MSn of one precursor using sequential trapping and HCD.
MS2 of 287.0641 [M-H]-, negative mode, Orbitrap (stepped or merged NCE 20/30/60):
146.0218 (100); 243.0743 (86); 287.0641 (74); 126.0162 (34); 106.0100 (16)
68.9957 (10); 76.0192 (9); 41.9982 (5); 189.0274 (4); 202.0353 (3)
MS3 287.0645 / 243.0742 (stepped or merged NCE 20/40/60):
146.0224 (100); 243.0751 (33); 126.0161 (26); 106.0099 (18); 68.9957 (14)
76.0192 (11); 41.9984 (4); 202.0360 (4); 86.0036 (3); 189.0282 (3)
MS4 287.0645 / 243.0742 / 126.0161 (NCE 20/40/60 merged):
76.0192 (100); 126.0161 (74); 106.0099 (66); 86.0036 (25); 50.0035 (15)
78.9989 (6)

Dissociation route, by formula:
C12H10F3N2O3-, minus CO2 gives C11H10F3N2O-, minus C5H8FNO gives C6H2F2N-
Q: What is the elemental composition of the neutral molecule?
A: C12H11F3N2O3
Q: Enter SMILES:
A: O=C(c1ccc(C(F)(F)F)cn1)N1CCC(C(=O)O)C1
